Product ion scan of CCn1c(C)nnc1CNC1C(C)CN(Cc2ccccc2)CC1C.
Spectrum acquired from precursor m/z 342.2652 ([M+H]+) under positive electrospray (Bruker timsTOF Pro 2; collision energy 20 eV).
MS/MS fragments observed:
M/Z,norm. int.
112.087,9
160.113,25
202.159,23
231.186,58
342.266,100
